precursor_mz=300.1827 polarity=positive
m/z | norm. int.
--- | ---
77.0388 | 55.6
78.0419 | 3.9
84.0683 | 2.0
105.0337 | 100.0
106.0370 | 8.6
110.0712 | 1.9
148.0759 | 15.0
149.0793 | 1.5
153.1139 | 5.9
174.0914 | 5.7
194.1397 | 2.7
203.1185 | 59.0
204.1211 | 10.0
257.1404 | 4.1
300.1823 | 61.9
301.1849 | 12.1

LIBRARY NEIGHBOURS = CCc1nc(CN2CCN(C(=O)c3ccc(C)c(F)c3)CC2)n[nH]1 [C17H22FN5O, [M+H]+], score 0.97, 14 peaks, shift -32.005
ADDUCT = [M+H]+
FORMULA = C16H21N5O
FRAGMENTS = 203.1185 C12H15N2O+, 105.0337 C7H5O+, 77.0388 C6H5+
GROUPS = amide, tertiary amine, benzene ring, piperazine
SMILES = CCc1nc(CN2CCN(C(=O)c3ccccc3)CC2)n[nH]1
NAME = 1-benzoyl-4-[(5-ethyl-1H-1,2,4-triazol-3-yl)methyl]piperazine
INSTRUMENT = Bruker timsTOF Pro 2
COLLISION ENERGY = 20/40/60 eV combined
CCS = 177.1
